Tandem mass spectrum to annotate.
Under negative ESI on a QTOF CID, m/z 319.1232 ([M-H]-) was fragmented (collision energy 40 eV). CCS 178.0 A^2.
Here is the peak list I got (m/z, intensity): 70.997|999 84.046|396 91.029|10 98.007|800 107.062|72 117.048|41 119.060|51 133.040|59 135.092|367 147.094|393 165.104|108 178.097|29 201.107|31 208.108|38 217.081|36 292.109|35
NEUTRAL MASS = 320.1307
PRECURSOR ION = C15H19N4O2S-
FRAGMENTS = 165.104 C9H13N2O-, 135.092 C8H11N2-, 107.062 C6H7N2-, 98.007 C4H4NS-, 84.046 C4H6NO-
FORMULA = C15H20N4O2S
RDBE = 8
GROUPS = amide; pyrazole; thiazole
SMILES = CCn1cc(C2OCCC2C(=O)NCc2scnc2C)cn1
